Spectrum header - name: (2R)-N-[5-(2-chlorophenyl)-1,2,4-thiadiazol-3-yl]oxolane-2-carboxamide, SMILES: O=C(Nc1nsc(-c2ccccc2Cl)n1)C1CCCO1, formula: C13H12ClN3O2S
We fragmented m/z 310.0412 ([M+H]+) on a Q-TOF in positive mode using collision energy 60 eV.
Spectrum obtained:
**s [>30%]** 138.011 71.049 142.972 75.001
**m [5-30%]** 136.022 169.983 102.035 108.003 212.005 154.972
Ion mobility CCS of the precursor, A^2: 165.1
